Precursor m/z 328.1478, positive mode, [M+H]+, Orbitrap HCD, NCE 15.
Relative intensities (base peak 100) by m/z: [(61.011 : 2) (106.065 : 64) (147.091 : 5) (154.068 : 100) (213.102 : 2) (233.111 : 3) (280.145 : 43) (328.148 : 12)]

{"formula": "C18H21N3OS", "groups": "amide, thioether, benzene ring, indole", "smiles": "CSCCC(C(=O)Nc1ccc2c(ccn2C)c1)n1cccc1"}
